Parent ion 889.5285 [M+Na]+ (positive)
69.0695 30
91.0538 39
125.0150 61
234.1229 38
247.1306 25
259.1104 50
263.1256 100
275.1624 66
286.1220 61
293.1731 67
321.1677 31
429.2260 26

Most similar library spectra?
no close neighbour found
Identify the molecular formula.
C47H78O14
Identify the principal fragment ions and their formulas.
293.1731 C15H26NaO4+, 275.1624 C15H24NaO3+, 263.1256 C13H20NaO4+, 234.1229 C12H19NaO3+, 91.0538 C7H7+
Structural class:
Fatty acids and conjugates
Pathway, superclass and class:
Polyketides; Polyethers; Polyether ionophores
Compound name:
Dianemycin
SMILES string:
COC1CCC(OC2CC(C3(C)CCC4(CC(O)C(C)C(C(C)C=C(C)C(=O)C(C)CC(C)C(=O)O)O4)O3)OC3(OC(C4OC(O)(CO)C(C)CC4C)CC3C)C2C)OC1C
Most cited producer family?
Streptomycetaceae
Instrument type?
Orbitrap ID-X
Collision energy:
60% (normalized)
